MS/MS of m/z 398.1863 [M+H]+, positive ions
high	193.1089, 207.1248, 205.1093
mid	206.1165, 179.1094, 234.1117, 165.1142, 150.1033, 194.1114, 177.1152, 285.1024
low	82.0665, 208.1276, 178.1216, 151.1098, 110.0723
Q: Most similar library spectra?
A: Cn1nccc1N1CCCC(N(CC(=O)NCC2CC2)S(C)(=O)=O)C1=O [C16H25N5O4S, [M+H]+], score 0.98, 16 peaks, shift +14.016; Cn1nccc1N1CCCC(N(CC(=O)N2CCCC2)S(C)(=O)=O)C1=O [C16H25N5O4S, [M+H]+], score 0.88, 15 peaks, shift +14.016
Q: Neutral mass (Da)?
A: 397.1784
Q: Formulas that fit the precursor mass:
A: C17H27N5O4S (+1.6 ppm), C18H28FN5S2 (+5.1 ppm), C11H27ClF3N7O3 (-6.5 ppm), C15H26F3N5O2S (+7.8 ppm), C22H24F5N (-9.7 ppm); 86 CHNOPSFCl formulas within 10 ppm
Q: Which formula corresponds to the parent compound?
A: C17H27N5O4S
Q: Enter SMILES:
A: Cn1nccc1N1CCCC(N(CC(=O)NCC2CCC2)S(C)(=O)=O)C1=O
Q: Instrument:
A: Bruker timsTOF Pro 2
Q: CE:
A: 40 eV
Q: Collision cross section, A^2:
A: 195.6
